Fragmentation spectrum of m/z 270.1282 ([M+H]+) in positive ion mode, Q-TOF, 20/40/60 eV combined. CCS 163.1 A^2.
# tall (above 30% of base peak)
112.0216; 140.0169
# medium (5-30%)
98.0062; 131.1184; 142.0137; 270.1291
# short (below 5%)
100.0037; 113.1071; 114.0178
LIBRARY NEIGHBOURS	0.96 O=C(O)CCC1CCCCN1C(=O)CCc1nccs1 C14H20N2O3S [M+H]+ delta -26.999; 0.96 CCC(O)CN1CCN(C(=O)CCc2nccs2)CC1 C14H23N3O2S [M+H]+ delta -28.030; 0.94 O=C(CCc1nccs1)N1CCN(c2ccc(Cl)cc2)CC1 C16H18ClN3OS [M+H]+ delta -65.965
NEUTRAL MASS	269.1198
FORMULA	C12H19N3O2S
SMILES	C(CC(=O)N1CCN(CCO)CC1)c1nccs1
